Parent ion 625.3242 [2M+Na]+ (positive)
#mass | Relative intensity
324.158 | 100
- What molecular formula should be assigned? C18H23NO3
- Instrument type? Bruker timsTOF Pro 2
- Energy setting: 20/40/60 eV combined
- CCS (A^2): 238.6
